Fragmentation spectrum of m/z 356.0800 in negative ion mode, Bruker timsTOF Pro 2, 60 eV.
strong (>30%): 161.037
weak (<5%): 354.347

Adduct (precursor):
[M-H]-
So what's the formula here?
C18H16ClN3O3
What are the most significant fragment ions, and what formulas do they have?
161.037 C8H5N2O2-
Write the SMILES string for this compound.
CC(NC(=O)Cn1c(=O)[nH]c(=O)c2ccccc21)c1ccccc1Cl
State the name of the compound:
N-[(1R)-1-(2-chlorophenyl)ethyl]-2-(2,4-dioxo-1,2,3,4-tetrahydroquinazolin-1-yl)acetamide
